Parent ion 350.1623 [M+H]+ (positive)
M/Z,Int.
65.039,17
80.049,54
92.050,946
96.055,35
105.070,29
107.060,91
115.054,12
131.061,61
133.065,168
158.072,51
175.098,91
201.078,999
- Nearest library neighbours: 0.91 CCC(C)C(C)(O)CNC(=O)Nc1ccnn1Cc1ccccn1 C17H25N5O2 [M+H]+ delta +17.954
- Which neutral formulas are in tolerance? C19H19N5O2 (+3.3 ppm), C9H25FN5O6P (+6.8 ppm), C17H29Cl2NO2 (-7.2 ppm); 51 CHNOPSFCl formulas within 10 ppm
- Chemical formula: C19H19N5O2
- What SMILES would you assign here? O=C(Nc1ccnn1Cc1ccccn1)NC1c2ccccc2CC1O
- Which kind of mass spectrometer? Bruker timsTOF Pro 2
- Energy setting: 40 eV
- CCS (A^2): 183.8
